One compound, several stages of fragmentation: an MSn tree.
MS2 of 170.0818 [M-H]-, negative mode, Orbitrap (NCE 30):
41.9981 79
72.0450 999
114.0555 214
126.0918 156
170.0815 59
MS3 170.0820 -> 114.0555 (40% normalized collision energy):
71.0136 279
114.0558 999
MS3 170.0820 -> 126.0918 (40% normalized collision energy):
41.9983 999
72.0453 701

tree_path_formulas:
C8H12NO3- -(C3H4O)-> C5H8NO2-
C8H12NO3- -(CO2)-> C7H12NO-
FORMULA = C8H13NO3
SMILES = CCC(=O)N1CCC(C(=O)O)C1
